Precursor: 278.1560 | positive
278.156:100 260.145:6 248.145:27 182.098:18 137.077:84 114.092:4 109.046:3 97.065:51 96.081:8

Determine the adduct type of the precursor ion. [M+H-H2O]+. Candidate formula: C16H22FNO3. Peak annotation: 260.145 C16H19FNO+, 248.145 C15H19FNO+, 182.098 C10H13FNO+, 137.077 C9H10F+, 114.092 C6H12NO+, 109.046 C7H6F+, 97.065 C6H9O+, 96.081 C6H10N+. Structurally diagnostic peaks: 109.046 = fluorobenzyl. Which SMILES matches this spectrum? c1ccc(C(C)(C)C(=O)NCC2(O)CCOCC2)cc1F. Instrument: Bruker timsTOF Pro 2. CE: 20 eV. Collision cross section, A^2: 164.1.
